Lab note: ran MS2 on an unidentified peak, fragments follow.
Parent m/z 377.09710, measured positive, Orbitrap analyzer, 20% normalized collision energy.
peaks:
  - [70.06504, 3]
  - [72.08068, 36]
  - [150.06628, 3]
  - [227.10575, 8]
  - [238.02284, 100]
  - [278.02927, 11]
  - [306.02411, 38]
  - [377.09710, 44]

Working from [M+H]+: M = 377.09710 - 1.0073 = 376.0898 Da.
The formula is C17H21BrN4O (-0.1 ppm, RDBE 9).
Annotated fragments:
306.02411 C13H13BrN3O+, loss of pyrrolidine (C4H9N)
278.02927 C12H13BrN3+, loss of C5H9NO
238.02284 C11H13BrN+, loss of C6H9N3O
227.10575 C13H13N3O+, loss of C4H9BrN
72.08068 C4H10N+, loss of C13H12BrN3O
Identified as CCn1cc(NC(=O)C(c2ccc(Br)cc2)N2CCCC2)cn1 (molecular formula C17H21BrN4O).
